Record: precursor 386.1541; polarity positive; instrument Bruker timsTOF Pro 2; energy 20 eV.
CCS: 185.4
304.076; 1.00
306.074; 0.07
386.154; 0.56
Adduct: [M+H]+
Neutral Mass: 385.1460
Formula: C20H23N3O3S
Fragments: 304.076 C14H14N3O3S+
Smiles: Cc1c(O)ccc2c(CSc3nnc(C)n3C3CCCCC3)cc(=O)oc12
